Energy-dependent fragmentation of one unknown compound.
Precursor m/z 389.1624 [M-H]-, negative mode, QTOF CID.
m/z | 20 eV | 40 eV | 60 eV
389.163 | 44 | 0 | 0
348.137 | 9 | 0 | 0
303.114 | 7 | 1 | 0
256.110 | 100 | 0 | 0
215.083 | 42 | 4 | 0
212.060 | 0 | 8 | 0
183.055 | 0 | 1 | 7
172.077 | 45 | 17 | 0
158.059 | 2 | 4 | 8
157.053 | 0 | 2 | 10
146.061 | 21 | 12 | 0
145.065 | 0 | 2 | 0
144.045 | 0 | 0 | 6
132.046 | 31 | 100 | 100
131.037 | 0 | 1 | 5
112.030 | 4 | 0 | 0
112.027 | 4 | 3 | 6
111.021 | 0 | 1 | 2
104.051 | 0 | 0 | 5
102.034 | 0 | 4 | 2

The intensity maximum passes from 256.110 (C14H14N3O2-) at low energy to 132.046 (C8H6NO-) at high energy.
{"formula": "C22H22N4O3", "smiles": "Cc1noc(C(C)NC(=O)C(Cc2ccccc2)N2Cc3ccccc3C2=O)n1"}
